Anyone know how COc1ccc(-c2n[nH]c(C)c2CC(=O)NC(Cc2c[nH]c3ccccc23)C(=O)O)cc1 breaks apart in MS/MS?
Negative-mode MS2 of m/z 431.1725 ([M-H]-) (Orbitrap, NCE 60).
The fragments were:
41.9979	4
72.0084	13
74.0241	79
116.0499	100
130.0655	3
142.0655	30
144.0448	2
159.0921	13
171.0559	3
186.0556	3
186.0791	7
203.0818	18
212.0585	10
